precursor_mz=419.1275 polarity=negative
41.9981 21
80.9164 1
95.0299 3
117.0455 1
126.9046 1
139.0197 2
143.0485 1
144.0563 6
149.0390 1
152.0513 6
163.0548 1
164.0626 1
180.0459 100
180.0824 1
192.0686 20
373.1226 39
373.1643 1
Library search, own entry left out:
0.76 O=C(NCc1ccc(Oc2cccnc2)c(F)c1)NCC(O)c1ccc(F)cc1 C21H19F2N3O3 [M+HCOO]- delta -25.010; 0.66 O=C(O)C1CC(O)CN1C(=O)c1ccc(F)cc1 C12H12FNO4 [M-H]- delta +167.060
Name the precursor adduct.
[M+HCOO]-
Candidate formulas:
C21H23ClO4 (+2.2 ppm), C17H16F2N6O2 (-2.6 ppm), C19H28ClFS2 (-3.2 ppm); 59 CHNOPSFCl formulas within 5 ppm
What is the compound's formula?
C17H16F2N6O2
Assigned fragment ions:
373.1226 C17H15F2N6O2-, 192.0686 C8H7FN5-, 152.0513 C8H7FNO-, 144.0563 C8H6N3-, 41.9981 CNO-
Detected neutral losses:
CH2O2 (formic acid from the adduct) to 373.1226
SMILES:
Cc1nnnn1-c1cc(NC(=O)NCC(O)c2ccc(F)cc2)ccc1F
Which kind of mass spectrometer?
Orbitrap ID-X
Which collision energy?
stepped or merged NCE 15/20/60
